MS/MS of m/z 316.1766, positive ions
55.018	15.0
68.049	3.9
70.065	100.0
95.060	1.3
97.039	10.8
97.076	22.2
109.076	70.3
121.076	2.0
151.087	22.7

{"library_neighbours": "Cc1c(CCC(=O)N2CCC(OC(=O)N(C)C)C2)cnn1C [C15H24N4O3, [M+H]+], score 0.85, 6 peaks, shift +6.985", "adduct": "[M+H]+", "candidate_formulas": "C12H26FNO7 (0.0 ppm), C16H21N5O2 (-0.6 ppm), C11H22ClN9 (+2.1 ppm), C11H24F3N5S (-3.6 ppm), C13H27F2NO3S (+4.3 ppm); 12 CHNOPSFCl formulas within 5 ppm", "formula": "C16H21N5O2", "diagnostic_ions": "70.065 = pyrrolinium (proline/pyrrolidine immonium)", "smiles": "Cc1n[nH]c(C)c1CCC(=O)N1CCC(Oc2cccnn2)C1", "instrument": "Orbitrap ID-X", "collision_energy": "60% (normalized)"}
